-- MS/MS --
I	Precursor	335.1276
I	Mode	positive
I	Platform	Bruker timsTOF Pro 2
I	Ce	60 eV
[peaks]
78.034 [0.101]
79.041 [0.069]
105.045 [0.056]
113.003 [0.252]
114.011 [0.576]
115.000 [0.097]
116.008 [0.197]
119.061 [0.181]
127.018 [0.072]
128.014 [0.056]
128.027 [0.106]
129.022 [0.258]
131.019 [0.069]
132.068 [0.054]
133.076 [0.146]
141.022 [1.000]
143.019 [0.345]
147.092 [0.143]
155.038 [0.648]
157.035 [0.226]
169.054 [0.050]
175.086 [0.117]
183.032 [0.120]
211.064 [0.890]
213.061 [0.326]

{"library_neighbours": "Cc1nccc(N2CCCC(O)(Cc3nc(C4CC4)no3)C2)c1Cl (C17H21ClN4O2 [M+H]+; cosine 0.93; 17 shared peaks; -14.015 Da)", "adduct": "[M+H]+", "candidate_formulas": "C16H19ClN4O2 (+2.0 ppm), C14H18N6O2S (-2.6 ppm), C13H23Cl2F3N2 (+3.8 ppm), C9H16ClFN10O (+6.6 ppm); 74 CHNOPSFCl formulas within 10 ppm", "formula": "C16H19ClN4O2", "fragments": "211.064 C10H12ClN2O+; 155.038 C7H8ClN2+; 141.022 C6H6ClN2+", "groups": "alcohol, pyridine, piperidine, aryl chloride", "smiles": "OC1(Cc2nc(C3CC3)no2)CCCN(c2ccncc2Cl)C1", "name": "1-(3-chloropyridin-4-yl)-3-[(3-cyclopropyl-1,2,4-oxadiazol-5-yl)methyl]piperidin-3-ol"}
